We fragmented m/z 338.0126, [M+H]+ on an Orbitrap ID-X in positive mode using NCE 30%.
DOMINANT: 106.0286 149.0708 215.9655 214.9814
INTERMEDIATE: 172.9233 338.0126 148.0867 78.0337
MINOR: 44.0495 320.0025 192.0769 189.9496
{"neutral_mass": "337.0062", "formula": "C13H12BrN3O3", "precursor_ion": "C13H13BrN3O3+", "smiles": "O=C(NCCNC(=O)c1ccc(Br)o1)c1cccnc1"}
